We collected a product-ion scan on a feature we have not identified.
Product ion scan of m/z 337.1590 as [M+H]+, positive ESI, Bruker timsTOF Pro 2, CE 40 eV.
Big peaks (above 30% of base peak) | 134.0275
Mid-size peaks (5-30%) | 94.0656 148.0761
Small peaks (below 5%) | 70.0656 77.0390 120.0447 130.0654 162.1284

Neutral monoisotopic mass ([M+H]+): 337.1590 - 1.0073 = 336.1517 Da
Mass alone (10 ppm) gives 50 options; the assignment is C17H24N2O3S, error +2.9 ppm, RDBE 7.
Going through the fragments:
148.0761 C9H10NO+, loss of C8H15NO2S
134.0275 C4H8NO2S+, loss of C13H17NO
120.0447 C7H6NO+, loss of C10H19NO2S
94.0656 C6H8N+, loss of C11H17NO3S
These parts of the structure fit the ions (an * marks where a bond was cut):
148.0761 *CCC(=O)N(*)c1ccccc1
134.0275 *CN1CCCS1(=O)=O
120.0447 *C(=O)N(*)c1ccccc1
94.0656 *N(*)c1ccccc1
The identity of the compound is O=C(CCN1CCCS1(=O)=O)N(c1ccccc1)C1CCCC1, formula C17H24N2O3S.
